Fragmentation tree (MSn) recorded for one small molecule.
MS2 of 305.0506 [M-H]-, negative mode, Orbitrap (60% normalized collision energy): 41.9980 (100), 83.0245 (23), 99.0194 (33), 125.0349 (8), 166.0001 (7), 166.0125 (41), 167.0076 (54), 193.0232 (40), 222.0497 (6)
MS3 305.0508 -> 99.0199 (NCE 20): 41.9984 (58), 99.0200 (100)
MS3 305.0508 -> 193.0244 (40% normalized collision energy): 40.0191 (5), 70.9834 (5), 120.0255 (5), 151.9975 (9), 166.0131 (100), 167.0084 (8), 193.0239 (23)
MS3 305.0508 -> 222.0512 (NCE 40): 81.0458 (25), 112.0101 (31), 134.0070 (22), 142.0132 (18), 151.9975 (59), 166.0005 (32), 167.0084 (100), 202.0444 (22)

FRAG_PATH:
C13H10FN4O2S- -(C10H7FN2S)-> C3H3N2O2-
C13H10FN4O2S- -(C4H4N2O2)-> C9H6FN2S-
C13H10FN4O2S- -(C3HNO2)-> C10H9FN3S-
1. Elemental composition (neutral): C13H11FN4O2S
2. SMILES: O=C1CNC(=O)N1C1CN(c2nc3c(F)cccc3s2)C1
